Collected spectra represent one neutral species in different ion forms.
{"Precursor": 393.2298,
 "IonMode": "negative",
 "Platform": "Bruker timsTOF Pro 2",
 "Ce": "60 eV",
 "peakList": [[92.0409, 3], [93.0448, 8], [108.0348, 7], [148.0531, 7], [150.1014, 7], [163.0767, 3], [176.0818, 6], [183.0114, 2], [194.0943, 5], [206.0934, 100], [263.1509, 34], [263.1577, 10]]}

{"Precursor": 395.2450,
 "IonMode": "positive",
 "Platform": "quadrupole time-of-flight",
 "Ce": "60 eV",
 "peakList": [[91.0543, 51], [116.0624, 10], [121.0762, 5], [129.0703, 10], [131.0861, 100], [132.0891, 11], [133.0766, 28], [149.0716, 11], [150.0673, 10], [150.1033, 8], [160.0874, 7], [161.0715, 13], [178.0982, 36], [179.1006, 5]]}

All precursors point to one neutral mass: 394.2371 from 393.2298 as [M-H]-; 394.2377 from 395.2450 as [M+H]+.
Q: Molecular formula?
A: C23H30N4O2
Q: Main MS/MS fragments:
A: from the [M-H]- precursor, 263.1577 C18H19N2-, 206.0934 C10H12N3O2-, 148.0531 C7H6N3O-, 108.0348 C5H4N2O-, 93.0448 C5H5N2-
Q: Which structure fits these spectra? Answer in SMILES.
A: O=C(c1c[nH]nc1C1CCCN(C2CCCc3ccccc32)C1)N1CCOCC1
